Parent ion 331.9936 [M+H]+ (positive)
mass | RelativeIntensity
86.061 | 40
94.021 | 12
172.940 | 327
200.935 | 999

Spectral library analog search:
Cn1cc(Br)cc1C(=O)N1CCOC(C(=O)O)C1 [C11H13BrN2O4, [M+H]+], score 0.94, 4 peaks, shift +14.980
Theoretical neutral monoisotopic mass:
330.9855
Neutral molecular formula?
C12H11BrFNO4
MS2 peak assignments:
200.935 C7H3BrFO+; 172.940 C6H3BrF+; 86.061 C4H8NO+
DBE:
7
In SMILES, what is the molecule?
O=C(O)C1COCCN1C(=O)c1ccc(Br)c(F)c1
Which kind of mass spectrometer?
Bruker timsTOF Pro 2
Which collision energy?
40 eV
Collision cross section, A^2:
162.9
